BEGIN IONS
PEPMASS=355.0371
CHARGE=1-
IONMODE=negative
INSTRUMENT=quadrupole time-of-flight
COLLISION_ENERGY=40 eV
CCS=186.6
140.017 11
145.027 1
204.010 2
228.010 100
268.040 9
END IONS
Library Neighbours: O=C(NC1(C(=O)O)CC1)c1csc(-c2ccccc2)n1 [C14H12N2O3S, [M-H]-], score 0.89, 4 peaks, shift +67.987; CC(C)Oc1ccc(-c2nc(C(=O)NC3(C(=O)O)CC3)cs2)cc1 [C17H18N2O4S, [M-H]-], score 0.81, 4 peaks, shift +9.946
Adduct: [M-H]-
Candidate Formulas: C15H11F3N2O3S (+0.4 ppm), C12H16Cl2F2N4S (+0.8 ppm), C11H10F5N4O2P (-5.0 ppm), C16H14ClFO6 (-5.4 ppm), C12H15ClF2N2O4S (+9.7 ppm); 160 CHNOPSFCl formulas within 10 ppm
Formula: C15H11F3N2O3S
Groups: carboxylic acid, amide, benzene ring, thiazole, trifluoromethyl
Smiles: O=C(NC1(C(=O)O)CC1)c1csc(-c2cccc(C(F)(F)F)c2)n1
